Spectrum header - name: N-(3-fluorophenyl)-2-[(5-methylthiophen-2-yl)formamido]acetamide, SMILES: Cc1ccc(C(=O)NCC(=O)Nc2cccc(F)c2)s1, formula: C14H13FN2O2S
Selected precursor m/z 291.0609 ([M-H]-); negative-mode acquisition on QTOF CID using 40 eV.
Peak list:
strong (>30%): 110.042
medium (5-30%): 90.035 97.012 136.022 193.041
weak (<5%): 81.994 109.012 121.000 165.047 180.013
Collision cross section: 169.8
